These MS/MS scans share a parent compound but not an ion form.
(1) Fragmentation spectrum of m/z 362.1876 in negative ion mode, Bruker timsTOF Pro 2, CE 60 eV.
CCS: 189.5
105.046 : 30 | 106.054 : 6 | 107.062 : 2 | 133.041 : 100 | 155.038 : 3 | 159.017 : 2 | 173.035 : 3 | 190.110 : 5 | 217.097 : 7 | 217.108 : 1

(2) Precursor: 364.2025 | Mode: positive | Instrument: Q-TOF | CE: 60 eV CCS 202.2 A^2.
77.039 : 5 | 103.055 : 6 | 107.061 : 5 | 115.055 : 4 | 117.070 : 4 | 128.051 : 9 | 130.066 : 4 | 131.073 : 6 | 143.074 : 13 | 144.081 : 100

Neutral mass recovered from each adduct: 363.1949 from 362.1876 as [M-H]-; 363.1952 from 364.2025 as [M+H]+.
- Determine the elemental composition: C22H25N3O2
- What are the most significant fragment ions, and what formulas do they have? from the [M+H]+ precursor, 144.081 C10H10N+; 143.074 C10H9N+; 131.073 C9H9N+; 128.051 C9H6N+; 107.061 C6H7N2+
- Structure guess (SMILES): CC(C)CC(=O)Nc1ccc(NC(=O)Cc2cn(C)c3ccccc23)cc1
